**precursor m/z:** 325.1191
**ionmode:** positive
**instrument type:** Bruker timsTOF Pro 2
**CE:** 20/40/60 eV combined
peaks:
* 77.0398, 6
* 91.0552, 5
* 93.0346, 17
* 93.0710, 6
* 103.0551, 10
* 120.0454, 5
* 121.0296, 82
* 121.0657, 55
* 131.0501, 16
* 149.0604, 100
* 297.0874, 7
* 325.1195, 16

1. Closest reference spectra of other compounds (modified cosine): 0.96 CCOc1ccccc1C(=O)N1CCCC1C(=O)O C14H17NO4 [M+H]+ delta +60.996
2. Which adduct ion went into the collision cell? [M+H]+
3. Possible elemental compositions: C18H16N2O4 (+2.5 ppm), C9H19F3N2O7 (-8.1 ppm), C15H17F5O2 (-9.4 ppm); 62 CHNOPSFCl formulas within 10 ppm
4. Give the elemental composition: C18H16N2O4
5. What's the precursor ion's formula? C18H17N2O4+
6. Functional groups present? amide, imide, benzene ring
7. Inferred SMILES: CCOc1ccccc1C(=O)Nc1ccc2c(c1)C(=O)N(C)C2=O
